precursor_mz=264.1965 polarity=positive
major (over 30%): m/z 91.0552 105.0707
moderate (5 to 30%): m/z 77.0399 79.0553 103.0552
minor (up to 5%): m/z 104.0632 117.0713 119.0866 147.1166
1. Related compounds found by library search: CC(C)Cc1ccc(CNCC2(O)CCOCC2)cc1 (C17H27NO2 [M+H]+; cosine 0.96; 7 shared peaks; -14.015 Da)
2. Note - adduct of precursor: [M+H]+
3. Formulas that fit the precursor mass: C9H25N7S (0.0 ppm), C13H26FNO3 (-1.7 ppm), C16H25NO2 (+2.6 ppm), C11H26ClN5 (+5.9 ppm), C9H22FN7O (+8.5 ppm)
4. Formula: C16H25NO2
5. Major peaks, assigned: 105.0707 C8H9+; 103.0552 C8H7+; 91.0552 C7H7+; 79.0553 C6H7+; 77.0399 C6H5+
6. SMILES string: C(C)(C)Cc1ccc(CC(=O)NC(C)CCO)cc1
7. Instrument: Bruker timsTOF Pro 2
8. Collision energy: 60 eV
9. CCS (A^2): 169.4
